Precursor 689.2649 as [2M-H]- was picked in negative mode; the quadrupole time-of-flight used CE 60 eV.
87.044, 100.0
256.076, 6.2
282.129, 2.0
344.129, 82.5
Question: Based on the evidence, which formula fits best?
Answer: C14H23N3O5S
Question: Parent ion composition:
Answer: C28H45N6O10S2-
Question: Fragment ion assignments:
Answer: 344.129 C14H22N3O5S-, 256.076 C10H14N3O3S-, 87.044 C4H7O2-
Question: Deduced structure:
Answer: Cc1nc(S(=O)(=O)N2CCC(O)(C(C)(C)C(=O)O)CC2)cn1C
